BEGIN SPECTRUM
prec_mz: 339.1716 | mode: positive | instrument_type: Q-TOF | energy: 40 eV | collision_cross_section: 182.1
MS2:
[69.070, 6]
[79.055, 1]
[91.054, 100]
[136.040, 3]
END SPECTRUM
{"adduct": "[M+H]+", "formula": "C20H22N2O3", "fragments": "91.054 C7H7+; 69.070 C5H9+", "diagnostic_ions": "91.054 = benzyl/tropylium", "smiles": "C(=O)(O)c1ccc(C(=O)N(Cc2ccccc2)C(C)C2CC2)nc1C", "name": "6-[benzyl(1-cyclopropylethyl)carbamoyl]-2-methylpyridine-3-carboxylic acid"}
